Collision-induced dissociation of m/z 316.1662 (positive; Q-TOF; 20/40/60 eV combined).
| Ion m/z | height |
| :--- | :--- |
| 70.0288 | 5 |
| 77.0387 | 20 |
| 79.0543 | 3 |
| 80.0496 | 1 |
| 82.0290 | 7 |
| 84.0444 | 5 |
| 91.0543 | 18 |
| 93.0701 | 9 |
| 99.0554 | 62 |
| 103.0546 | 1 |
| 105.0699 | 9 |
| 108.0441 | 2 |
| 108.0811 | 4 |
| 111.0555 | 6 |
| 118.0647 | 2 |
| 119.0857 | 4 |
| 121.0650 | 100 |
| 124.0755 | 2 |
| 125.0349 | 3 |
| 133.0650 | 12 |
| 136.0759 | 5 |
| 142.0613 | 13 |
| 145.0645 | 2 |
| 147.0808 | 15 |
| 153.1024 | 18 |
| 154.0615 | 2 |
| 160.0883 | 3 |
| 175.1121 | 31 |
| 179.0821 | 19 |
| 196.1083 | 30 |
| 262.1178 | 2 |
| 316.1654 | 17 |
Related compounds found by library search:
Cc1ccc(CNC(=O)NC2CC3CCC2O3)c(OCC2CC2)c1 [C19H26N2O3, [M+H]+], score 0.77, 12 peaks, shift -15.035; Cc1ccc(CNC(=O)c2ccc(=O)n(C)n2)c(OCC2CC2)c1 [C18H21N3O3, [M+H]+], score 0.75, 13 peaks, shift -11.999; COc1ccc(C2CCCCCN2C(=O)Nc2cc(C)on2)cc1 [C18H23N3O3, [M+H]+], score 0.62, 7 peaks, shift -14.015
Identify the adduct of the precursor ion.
[M+H]+
Formula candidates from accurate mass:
C10H21N9OS (-0.2 ppm), C8H23FN7O3P (+1.7 ppm), C17H21N3O3 (+2.0 ppm), C14H25N3O3S (-8.7 ppm); 34 CHNOPSFCl formulas within 10 ppm
Which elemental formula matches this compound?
C17H21N3O3
Which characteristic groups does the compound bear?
urea, benzene ring
Report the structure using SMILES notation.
N(Cc1ccon1)C(=O)NCc1ccc(C)cc1OCC1CC1
